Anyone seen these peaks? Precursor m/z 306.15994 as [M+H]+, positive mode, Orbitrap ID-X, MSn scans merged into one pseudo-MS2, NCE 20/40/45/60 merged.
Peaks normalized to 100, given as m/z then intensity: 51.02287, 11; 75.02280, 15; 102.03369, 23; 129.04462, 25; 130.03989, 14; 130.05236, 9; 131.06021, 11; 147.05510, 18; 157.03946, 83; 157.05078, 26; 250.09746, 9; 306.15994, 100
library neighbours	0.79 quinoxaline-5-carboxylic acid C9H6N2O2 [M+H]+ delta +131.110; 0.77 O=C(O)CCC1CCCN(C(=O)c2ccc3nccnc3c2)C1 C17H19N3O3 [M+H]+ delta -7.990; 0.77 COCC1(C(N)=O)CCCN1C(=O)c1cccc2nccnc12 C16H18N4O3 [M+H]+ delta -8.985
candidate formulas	C11H20F5N3O (0.0 ppm), C19H19N3O (-0.5 ppm), C9H17F2N9O (+0.8 ppm), C11H21ClFN7 (-1.4 ppm), C12H16FN9 (+4.6 ppm); 10 CHNOPSFCl formulas within 5 ppm
formula	C19H19N3O
smiles	CCCCc1ccc(NC(=O)c2ccc3nccnc3c2)cc1
